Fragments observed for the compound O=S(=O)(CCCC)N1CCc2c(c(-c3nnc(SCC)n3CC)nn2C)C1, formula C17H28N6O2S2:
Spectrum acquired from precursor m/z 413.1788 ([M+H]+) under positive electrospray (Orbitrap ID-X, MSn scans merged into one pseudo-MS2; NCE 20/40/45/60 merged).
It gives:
#1 m/z 234.0808, intensità 100 <C10H12N5S+>
#2 m/z 204.1244, intensità 100 <C10H14N5+>
#3 m/z 206.0496, intensità 84 <C8H8N5S+>
#4 m/z 413.1791, intensità 70 <C17H29N6O2S2+>
#5 m/z 262.1119, intensità 59 <C12H16N5S+>
#6 m/z 232.1557, intensità 56
#7 m/z 208.0652, intensità 39 <C8H10N5S+>
#8 m/z 293.1543, intensità 38 <C13H21N6S+>
#9 m/z 236.0964, intensità 31 <C10H14N5S+>
#10 m/z 148.0743, intensità 23
#11 m/z 235.0761, intensità 19
#12 m/z 263.1072, intensità 18 <C11H15N6S+>
#13 m/z 69.0447, intensità 15
#14 m/z 174.0775, intensità 13 <C8H8N5+>
#15 m/z 173.0697, intensità 13 <C8H7N5+>
#16 m/z 107.0478, intensità 10
